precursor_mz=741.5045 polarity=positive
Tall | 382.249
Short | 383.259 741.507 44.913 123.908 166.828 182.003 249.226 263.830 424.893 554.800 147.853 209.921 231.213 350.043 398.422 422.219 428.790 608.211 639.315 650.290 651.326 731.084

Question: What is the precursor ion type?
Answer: [2M+Na]+
Question: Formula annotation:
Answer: C21H33N3O2
Question: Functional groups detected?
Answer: aniline nitrogen, urea, benzene ring, piperidine, morpholine
Question: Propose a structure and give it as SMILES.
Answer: CC(C)(C)C1CCN(C(=O)NCc2ccccc2N2CCOCC2)CC1
Question: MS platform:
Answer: Bruker timsTOF Pro 2
Question: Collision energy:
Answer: 20 eV
Question: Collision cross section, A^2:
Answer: 273.6
